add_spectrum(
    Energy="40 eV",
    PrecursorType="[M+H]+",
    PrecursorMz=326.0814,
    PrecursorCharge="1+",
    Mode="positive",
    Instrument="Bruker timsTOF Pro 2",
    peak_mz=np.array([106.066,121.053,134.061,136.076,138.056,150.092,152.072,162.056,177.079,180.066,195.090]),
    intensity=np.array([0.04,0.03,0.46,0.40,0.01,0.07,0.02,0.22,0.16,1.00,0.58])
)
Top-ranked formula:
C13H15N3O5S
Can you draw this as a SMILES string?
O=C(O)CCc1ccc(OC)c(NS(=O)(=O)c2c[nH]cn2)c1
